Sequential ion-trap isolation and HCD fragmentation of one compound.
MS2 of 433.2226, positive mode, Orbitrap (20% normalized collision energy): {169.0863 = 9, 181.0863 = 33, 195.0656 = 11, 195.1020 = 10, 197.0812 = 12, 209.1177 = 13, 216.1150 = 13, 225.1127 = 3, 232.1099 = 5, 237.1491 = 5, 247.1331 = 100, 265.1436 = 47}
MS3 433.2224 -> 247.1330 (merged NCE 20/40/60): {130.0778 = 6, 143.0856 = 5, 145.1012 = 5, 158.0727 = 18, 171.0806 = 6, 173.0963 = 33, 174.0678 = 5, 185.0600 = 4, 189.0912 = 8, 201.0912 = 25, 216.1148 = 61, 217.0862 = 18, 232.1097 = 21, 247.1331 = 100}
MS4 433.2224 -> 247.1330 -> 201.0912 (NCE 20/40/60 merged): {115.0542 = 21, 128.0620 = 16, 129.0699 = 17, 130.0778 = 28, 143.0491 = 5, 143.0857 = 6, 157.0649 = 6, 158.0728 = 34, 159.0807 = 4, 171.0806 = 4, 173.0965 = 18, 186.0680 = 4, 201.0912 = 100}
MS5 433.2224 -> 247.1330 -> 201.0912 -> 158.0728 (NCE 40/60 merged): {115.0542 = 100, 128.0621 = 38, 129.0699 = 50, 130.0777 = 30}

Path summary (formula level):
C24H33O7+ -(C9H14O4)-> C15H19O3+ -(C2H6O)-> C13H13O2+ -(C2H3O)-> C11H10O+
{"adduct": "[M+H]+", "formula": "C24H32O7", "smiles": "COc1cc(C2OC(c3cc(OC)c(OC)c(OC)c3)C(C)C2C)cc(OC)c1OC", "name": "(2R,3R,4R,5R)-3,4-dimethyl-2,5-bis(3,4,5-trimethoxyphenyl)oxolane"}
